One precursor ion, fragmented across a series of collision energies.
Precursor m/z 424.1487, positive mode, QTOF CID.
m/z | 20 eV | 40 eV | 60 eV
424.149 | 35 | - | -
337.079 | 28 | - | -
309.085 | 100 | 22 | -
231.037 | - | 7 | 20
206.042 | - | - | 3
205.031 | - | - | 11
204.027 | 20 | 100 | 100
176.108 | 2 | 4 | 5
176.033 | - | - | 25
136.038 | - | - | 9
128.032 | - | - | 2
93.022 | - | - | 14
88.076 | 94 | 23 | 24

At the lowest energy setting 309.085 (C15H12F3N2O2+) is the base peak; at the highest, 204.027 (C8H5F3NO2+) is.
{"adduct": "[M+H]+", "formula": "C20H20F3N3O4", "smiles": "O=C(NC(C(=O)N1CCOCC1)c1ccccc1)c1ccc(OCC(F)(F)F)nc1"}
